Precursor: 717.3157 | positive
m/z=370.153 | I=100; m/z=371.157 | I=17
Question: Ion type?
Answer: [2M+Na]+
Question: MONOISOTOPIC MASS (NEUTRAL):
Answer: 347.1634
Question: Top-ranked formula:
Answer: C21H21N3O2
Question: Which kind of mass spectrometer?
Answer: Bruker timsTOF Pro 2
Question: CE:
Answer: 20 eV
Question: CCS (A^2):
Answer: 280.9
